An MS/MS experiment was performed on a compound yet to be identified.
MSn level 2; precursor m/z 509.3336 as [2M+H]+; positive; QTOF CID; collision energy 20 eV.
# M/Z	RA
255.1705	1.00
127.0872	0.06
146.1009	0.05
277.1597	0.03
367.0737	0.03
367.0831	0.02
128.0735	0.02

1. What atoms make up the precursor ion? C26H45N4O6+
2. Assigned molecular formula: C13H22N2O3
3. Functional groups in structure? ester, urea, pyrrolidine
4. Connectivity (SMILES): O(CC1CCCN1C(N)=O)C(=O)CC1CCCC1
